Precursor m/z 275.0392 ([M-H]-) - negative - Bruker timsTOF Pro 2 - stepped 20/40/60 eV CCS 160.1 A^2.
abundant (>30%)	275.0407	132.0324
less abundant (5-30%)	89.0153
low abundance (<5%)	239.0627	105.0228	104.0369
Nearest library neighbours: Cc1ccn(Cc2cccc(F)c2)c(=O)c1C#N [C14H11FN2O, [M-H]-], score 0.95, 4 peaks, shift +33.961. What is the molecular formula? C14H10ClFN2O. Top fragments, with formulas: 132.0324 C7H4N2O-. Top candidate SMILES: Cc1ccn(Cc2ccc(F)cc2Cl)c(=O)c1C#N.
